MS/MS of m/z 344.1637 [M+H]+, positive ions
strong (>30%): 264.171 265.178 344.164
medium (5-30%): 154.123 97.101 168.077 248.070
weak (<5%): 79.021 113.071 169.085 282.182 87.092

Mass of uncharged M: 343.1566
Formula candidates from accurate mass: C15H25N3O4S (-0.4 ppm), C17H26ClNO4 (+4.0 ppm), C21H20F3N (+4.8 ppm); 24 CHNOPSFCl formulas within 5 ppm
Q: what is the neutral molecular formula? C15H25N3O4S
Library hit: N-(cyclohexylmethyl)-5-(2-methanesulfonylpropan-2-yl)-N-methyl-1,3,4-oxadiazole-2-carboxamide
Predicted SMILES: CN(CC1CCCCC1)C(=O)c1nnc(C(C)(C)S(C)(=O)=O)o1
Instrument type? Orbitrap ID-X
CE: 20% (normalized)
